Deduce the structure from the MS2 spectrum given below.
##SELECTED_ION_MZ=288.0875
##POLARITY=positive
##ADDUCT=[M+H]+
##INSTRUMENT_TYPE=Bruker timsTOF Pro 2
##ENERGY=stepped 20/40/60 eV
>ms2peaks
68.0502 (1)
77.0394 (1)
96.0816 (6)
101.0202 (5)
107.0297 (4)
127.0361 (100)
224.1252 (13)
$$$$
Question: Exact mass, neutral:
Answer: 287.0792
Question: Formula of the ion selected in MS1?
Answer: C13H16F2NO2S+
Question: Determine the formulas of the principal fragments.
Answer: 127.0361 C7H5F2+, 107.0297 C7H4F+, 96.0816 C6H10N+
Question: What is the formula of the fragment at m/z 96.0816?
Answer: C6H10N+
Question: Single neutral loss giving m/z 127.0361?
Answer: C6H11NO2S
Question: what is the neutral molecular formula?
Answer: C13H15F2NO2S
Question: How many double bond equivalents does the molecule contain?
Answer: 6
Question: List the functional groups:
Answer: sulfonamide, benzene ring, piperidine, pyrrolidine, aryl fluoride
Question: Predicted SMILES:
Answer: O=S(=O)(Cc1c(F)cccc1F)N1CC2CCC1C2
